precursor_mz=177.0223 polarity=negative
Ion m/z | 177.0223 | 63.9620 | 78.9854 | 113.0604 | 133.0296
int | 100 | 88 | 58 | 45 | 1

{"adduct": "[M-H]-", "formula": "C6H10O4S", "precursor_ion": "C6H9O4S-", "fragments": "113.0604 C6H9O2-; 78.9854 CH3O2S-; 63.9620 O2S-", "neutral_losses": "O2S (sulfur dioxide) to 113.0604", "smiles": "O=C(O)C1CCS(=O)(=O)CC1", "instrument": "Orbitrap ID-X", "collision_energy": "stepped or merged NCE 20/30/60"}
